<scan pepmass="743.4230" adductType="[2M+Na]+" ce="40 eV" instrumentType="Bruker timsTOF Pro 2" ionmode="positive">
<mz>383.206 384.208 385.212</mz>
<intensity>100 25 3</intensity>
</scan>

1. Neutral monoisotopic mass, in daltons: 360.2161
2. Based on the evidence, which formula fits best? C19H28N4O3
3. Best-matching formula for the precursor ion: C38H56N8NaO6+
